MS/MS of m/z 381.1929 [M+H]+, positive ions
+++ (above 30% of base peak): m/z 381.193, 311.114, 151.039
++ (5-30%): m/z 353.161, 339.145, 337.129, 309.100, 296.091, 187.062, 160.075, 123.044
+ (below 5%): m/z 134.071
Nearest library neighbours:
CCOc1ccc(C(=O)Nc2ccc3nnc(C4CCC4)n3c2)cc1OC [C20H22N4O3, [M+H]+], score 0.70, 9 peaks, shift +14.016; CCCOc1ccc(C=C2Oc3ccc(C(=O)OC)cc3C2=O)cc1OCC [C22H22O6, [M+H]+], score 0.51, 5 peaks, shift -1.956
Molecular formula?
C21H24N4O3
MS2 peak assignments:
353.161 C19H21N4O3+, 339.145 C18H19N4O3+, 311.114 C16H15N4O3+, 151.039 C8H7O3+, 123.044 C7H7O2+
Structure, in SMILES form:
C1CCC1c1nnc2ccc(NC(=O)c3ccc(OC(C)C)c(OC)c3)cn12
MS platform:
Bruker timsTOF Pro 2
Energy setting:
stepped 20/40/60 eV
CCS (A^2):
206.1
